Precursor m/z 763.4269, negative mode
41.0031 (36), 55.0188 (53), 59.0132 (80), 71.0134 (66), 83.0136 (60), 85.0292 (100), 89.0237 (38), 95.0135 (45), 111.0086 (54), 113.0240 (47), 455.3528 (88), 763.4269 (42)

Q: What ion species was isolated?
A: [M-H]-
Q: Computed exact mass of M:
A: 764.4347
Q: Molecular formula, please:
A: C41H64O13
Q: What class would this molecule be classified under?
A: Prenol lipids / Terpene glycosides
Q: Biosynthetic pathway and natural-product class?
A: Terpenoids / Triterpenoids
Q: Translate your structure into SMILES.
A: CC1(C)CCC2(C(=O)O)CCC3(C)C(=CCC4C5(C)CCC(OC6OC(C(=O)O)C(O)C(OC7OCC(O)C(O)C7O)C6O)C(C)(C)C5CCC43C)C2C1
Q: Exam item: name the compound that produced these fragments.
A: Momordin Ic
Q: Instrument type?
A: Orbitrap ID-X, MSn scans merged into one pseudo-MS2
Q: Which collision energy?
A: merged NCE 20/40/60
